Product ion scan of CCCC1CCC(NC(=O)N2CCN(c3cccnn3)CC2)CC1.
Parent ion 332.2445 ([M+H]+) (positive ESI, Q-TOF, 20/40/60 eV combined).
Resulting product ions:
332.245 = 0.160 (C18H30N5O+), 191.094 = 0.039 (C9H11N4O+), 165.115 = 1.000 (C8H13N4+), 148.088 = 0.185 (C8H10N3+), 122.072 = 0.450 (C6H8N3+), 96.056 = 0.048 (C4H6N3+).
Collision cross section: 185.2
